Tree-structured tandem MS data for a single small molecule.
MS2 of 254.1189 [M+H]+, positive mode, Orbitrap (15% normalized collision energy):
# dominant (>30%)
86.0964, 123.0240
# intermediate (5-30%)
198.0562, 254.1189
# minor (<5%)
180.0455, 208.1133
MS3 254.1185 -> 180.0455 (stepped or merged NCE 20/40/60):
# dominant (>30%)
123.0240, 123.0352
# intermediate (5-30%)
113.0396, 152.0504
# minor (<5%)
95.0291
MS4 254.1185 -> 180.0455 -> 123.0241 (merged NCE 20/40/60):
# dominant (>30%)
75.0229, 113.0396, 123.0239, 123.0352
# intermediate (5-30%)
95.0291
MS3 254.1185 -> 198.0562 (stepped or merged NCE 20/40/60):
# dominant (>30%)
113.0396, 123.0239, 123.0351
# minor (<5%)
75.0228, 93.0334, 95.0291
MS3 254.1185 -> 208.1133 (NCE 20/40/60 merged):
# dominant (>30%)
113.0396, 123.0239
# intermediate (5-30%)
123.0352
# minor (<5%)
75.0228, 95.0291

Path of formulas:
C13H17FNO3+ -(C4H10O)-> C9H7FNO2+ -(C2H3NO)-> C7H4FO+
C13H17FNO3+ -(C4H8)-> C9H9FNO3+
C13H17FNO3+ -(CH2O2)-> C12H15FNO+
Formula	C13H16FNO3
Smiles	CCC(C)N(CC(=O)O)C(=O)c1ccc(F)cc1
